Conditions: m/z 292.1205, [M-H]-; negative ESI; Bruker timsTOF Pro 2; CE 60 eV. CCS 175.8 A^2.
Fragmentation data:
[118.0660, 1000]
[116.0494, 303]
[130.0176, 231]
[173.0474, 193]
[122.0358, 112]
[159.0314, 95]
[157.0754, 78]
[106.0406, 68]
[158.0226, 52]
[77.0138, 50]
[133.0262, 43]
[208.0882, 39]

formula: C16H15N5O
smiles: Cc1nc2ccc(NC(=O)c3ccnc(C4CC4)c3)cn2n1
